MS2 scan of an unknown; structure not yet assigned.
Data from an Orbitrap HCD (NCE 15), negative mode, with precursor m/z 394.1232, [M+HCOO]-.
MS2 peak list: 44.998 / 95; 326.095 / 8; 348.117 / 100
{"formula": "C20H19N3OS", "smiles": "Cn1ccc2cc(NC(=O)CC(c3ccsc3)n3cccc3)ccc21", "name": "N-(1-methyl-1H-indol-5-yl)-3-(1H-pyrrol-1-yl)-3-(thiophen-3-yl)propanamide"}
